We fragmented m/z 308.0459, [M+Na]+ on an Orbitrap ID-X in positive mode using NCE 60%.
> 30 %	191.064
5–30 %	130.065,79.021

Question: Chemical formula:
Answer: C13H13ClFNO3
Question: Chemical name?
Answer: 1-(2-chloro-6-fluorobenzoyl)piperidine-3-carboxylic acid
Question: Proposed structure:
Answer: O=C(O)C1CCCN(C(=O)c2c(F)cccc2Cl)C1
